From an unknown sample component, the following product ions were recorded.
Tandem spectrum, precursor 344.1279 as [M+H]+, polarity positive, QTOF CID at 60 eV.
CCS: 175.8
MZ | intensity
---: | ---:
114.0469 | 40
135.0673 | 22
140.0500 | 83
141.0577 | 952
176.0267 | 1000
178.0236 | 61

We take [M+H]+, so the intact neutral weighs 344.1279 - 1.0073 = 343.1206 Da.
With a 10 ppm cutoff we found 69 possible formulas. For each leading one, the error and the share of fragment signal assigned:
C12H15F2N7O3 +0.5 ppm, 100%
C17H18ClN5O +1.9 ppm, 97%
C15H14FN7O2 +3.9 ppm, 100%
C19H18FNO4 -4.0 ppm, 100%
Fragments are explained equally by C17H18ClN5O and C12H15F2N7O3; identified formula C17H18ClN5O (+1.9 ppm, RDBE 11).
Annotated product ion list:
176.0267 C10H7ClN+, loss of C7H12N4O
141.0577 C10H7N+, loss of C7H12ClN4O
140.0500 C10H6N+, loss of C7H13ClN4O
Confirmed: C1(c2ncn[nH]2)CC(OC)CN1Cc1cc(Cl)cc2cccnc12 (C17H18ClN5O).
